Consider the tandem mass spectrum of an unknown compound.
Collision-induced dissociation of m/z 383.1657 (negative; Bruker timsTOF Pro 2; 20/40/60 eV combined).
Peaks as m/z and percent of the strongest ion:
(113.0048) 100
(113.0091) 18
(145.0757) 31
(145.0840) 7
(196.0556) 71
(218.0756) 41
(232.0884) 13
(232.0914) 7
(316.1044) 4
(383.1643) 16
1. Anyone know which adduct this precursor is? [M-H]-
2. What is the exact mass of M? 384.1732
3. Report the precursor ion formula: C19H23N6OS-
4. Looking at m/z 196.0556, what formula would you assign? C8H10N3OS-
5. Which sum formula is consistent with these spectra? C19H24N6OS
6. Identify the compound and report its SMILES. Cc1ccc(C)c(-n2c(C)nnc2SCC(=O)NCCCn2cccn2)c1
7. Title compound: 2-{[4-(2,5-dimethylphenyl)-5-methyl-4H-1,2,4-triazol-3-yl]sulfanyl}-N-[3-(1H-pyrazol-1-yl)propyl]acetamide
